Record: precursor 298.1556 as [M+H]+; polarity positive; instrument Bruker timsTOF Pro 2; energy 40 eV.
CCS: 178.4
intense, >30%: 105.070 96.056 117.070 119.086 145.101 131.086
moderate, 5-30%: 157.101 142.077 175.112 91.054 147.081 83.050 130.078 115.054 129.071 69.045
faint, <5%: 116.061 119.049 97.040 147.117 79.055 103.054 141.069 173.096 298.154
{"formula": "C17H19N3O2", "groups": "amide; benzene ring", "smiles": "n1ccnc(NC(=O)C2(c3ccc(C)cc3)CCOCC2)c1"}
